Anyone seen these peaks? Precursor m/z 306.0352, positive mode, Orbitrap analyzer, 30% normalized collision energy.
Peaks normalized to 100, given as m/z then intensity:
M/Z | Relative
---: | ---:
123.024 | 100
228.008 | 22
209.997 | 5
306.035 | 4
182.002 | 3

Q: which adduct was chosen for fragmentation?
[M+H]+
Deduce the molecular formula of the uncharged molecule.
C13H8FN3O3S
The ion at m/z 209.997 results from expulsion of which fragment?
C6H5F
Structure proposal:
Cc1nnc2sc(=C(O)c3ccc(F)cc3)c(=O)n2c1=O
